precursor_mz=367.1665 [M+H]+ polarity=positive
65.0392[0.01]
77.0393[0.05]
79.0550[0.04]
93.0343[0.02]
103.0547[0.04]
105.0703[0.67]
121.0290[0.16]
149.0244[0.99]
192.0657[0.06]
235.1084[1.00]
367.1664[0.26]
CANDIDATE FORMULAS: C21H22N2O4 (+3.5 ppm), C13H27Cl2F3N4 (+7.5 ppm), C14H19FN8O3 (+7.7 ppm), C17H24FN4O2P (-7.8 ppm), C15H27FN2O5S (-8.9 ppm); 79 CHNOPSFCl formulas within 10 ppm
FORMULA: C21H22N2O4
DIAGNOSTIC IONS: 77.0393 = phenyl
GROUPS: carboxylic acid, amide, benzene ring, piperazine
SMILES: Cc1ccccc1CC(=O)N1CCN(C(=O)c2ccc(C(=O)O)cc2)CC1
INSTRUMENT: Bruker timsTOF Pro 2
COLLISION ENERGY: stepped 20/40/60 eV
